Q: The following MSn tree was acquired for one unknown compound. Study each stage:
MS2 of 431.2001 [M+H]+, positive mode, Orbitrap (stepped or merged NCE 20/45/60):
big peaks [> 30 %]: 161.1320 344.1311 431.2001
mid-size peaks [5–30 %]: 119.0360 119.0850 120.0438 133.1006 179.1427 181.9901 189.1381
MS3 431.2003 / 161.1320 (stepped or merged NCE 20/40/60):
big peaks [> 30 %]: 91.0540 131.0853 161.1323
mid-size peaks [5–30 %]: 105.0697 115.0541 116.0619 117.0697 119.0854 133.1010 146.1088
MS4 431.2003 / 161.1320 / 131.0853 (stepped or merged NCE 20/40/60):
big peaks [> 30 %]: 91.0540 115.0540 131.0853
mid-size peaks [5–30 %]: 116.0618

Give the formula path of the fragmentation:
C23H31N2O4S+, minus C11H14N2O4S gives C12H17+, minus C2H6 gives C10H11+
Best-fit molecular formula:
C23H30N2O4S
Structural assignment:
Cc1cc(C(C)(C)C)cc(S(=O)(=O)Nc2ccc(C(=O)N3CCOCC3)cc2)c1C
Compound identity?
5-tert-butyl-2,3-dimethyl-N-[4-(4-morpholinylcarbonyl)phenyl]benzenesulfonamide
